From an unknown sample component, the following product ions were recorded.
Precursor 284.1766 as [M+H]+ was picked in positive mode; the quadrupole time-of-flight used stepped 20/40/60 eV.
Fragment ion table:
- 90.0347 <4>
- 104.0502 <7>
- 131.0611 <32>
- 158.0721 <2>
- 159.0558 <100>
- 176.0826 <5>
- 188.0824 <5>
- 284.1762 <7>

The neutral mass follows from [M+H]+ as 284.1766 - 1.0073 = 283.1693 Da.
Considering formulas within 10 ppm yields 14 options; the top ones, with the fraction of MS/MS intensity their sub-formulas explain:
C9H23ClFN7 +2.0 ppm, 71%
C17H21N3O +3.0 ppm, 100%
C7H19F2N9O +4.5 ppm, 27%
C12H21F4N3 +7.6 ppm, 71%
C10H18FN9 +8.5 ppm, 34%
Given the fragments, C17H21N3O is the most plausible formula (+3.0 ppm; RDBE 9).
Can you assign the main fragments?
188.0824 C10H10N3O+, loss of C7H12
176.0826 C9H10N3O+, loss of C8H12
159.0558 C9H7N2O+, loss of C8H15N
131.0611 C8H7N2+, loss of C9H15NO
104.0502 C7H6N+, loss of C10H16N2O
Here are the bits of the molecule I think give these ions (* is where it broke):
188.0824 *CNC(=O)c1cccc2[nH]c(C)nc12
176.0826 *NC(=O)c1cccc2[nH]c(C)nc12
159.0558 *C(=O)c1cccc2[nH]c(C)nc12
131.0611 *c1cccc2[nH]c(C)nc12
Structure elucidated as Cc1nc2c(C(=O)NCC3(C4CC4)CCC3)cccc2[nH]1; its formula is C17H21N3O.
